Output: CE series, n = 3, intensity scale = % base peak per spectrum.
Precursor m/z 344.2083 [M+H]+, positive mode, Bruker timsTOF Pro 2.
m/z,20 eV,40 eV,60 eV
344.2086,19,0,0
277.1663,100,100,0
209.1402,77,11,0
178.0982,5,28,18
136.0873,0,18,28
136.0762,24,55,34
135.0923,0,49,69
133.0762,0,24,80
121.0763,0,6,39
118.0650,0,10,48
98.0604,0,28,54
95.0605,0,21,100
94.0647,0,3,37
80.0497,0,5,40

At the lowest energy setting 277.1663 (C14H21N4O2+) is the base peak; at the highest, 95.0605 (C5H7N2+) is.
{"formula": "C18H25N5O2", "smiles": "CNC(=O)C1CN(C(=O)CCCn2cccc2)CC1c1cnn(C)c1"}
